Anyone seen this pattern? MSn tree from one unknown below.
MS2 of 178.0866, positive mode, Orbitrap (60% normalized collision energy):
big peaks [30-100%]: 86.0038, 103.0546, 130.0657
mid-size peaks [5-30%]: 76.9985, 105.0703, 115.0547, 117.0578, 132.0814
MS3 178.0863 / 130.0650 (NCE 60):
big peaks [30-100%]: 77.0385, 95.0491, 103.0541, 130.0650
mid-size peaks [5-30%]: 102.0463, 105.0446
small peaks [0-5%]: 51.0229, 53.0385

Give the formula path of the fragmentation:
C10H12NO2+, minus CH4O2 gives C9H8N+
adduct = [M+H]+
formula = C10H11NO2
smiles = O=C(O)C1CNCc2ccccc21
